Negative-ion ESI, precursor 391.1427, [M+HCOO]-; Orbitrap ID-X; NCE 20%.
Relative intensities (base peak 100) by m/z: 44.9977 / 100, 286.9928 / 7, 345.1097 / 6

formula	C17H19FN4O3
rdbe	10
smiles	CC(=O)N1CCN(C(=O)Cn2cnc3cc(F)c(C)cc3c2=O)CC1
